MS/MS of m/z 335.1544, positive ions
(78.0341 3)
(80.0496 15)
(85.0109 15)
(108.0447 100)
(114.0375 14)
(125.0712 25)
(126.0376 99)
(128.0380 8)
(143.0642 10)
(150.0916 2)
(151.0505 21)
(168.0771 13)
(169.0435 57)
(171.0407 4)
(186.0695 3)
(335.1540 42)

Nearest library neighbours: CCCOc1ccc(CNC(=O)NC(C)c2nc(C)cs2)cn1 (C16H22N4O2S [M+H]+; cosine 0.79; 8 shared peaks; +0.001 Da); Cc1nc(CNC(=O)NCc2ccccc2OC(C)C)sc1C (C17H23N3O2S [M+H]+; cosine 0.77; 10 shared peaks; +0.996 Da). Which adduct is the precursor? [M+H]+. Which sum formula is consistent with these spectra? C16H22N4O2S. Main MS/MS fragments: 169.0435 C7H9N2OS+, 151.0505 C7H7N2O2+, 126.0376 C6H8NS+, 125.0712 C6H9N2O+, 108.0447 C6H6NO+. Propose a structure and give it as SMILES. CCCOc1ncccc1CNC(=O)NCc1sc(C)nc1C. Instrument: Bruker timsTOF Pro 2. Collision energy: stepped 20/40/60 eV. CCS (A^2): 182.1.
